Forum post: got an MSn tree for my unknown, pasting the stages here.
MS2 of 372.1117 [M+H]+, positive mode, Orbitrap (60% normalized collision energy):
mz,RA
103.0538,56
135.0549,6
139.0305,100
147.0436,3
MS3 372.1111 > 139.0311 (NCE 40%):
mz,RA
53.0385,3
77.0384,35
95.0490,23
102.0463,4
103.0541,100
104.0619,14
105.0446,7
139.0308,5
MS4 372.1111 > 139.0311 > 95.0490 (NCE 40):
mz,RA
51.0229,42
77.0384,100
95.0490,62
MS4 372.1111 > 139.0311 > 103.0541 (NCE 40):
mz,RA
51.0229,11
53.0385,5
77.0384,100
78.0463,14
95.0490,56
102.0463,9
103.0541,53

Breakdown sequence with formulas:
C19H19ClN3O3+ -(C11H11N3O3)-> C8H8Cl+ -(ClH)-> C8H7+
1. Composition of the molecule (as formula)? C19H18ClN3O3
2. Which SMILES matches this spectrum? O=C(CCC(=O)Nc1noc2ccccc12)NCCc1ccc(Cl)cc1
3. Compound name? N-(1,2-BENZOXAZOL-3-YL)-N'-[2-(4-CHLOROPHENYL)ETHYL]BUTANEDIAMIDE
